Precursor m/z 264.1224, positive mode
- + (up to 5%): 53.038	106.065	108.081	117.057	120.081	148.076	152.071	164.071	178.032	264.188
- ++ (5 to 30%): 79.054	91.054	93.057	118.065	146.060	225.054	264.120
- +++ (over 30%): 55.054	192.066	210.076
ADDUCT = [M+H]+
NEUTRAL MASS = 263.1158
CANDIDATE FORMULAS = C8H18N5O3P (+1.5 ppm), C14H17NO4 (-2.4 ppm), C9H17F4NO3 (+2.5 ppm), C7H14FN7O3 (+3.5 ppm); 8 CHNOPSFCl formulas within 5 ppm
FORMULA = C14H17NO4
FRAGMENTS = 210.076 C10H12NO4+, 192.066 C10H10NO3+, 146.060 C9H8NO+, 118.065 C8H8N+, 93.057 C6H7N+, 91.054 C7H7+, 79.054 C6H7+, 55.054 C4H7+
RDBE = 7
SMILES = Cc1ccc(C(=O)O)cc1NC(=O)COCC1CC1
INSTRUMENT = Orbitrap ID-X
COLLISION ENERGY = stepped or merged NCE 15/20/60
